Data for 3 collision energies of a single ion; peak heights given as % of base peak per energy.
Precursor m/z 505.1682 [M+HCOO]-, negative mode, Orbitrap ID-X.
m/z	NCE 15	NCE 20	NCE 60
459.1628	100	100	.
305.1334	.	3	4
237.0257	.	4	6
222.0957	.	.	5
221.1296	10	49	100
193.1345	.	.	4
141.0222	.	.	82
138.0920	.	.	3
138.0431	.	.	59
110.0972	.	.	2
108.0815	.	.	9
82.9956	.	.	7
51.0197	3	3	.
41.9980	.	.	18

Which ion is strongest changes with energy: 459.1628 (C23H28ClN4O2S-) at the low end, 221.1296 (C12H17N2O2-) at the high end.
Which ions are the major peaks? 459.1628 C23H28ClN4O2S-, 221.1296 C12H17N2O2-, 141.0222 C6H6ClN2-, 41.9980 CNO-. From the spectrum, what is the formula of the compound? C23H29ClN4O2S. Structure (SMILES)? Cc1ncc(Cl)cc1NCc1ccc(C(=O)NC(CC2CCCC2)C(=O)NC2CC2)s1.
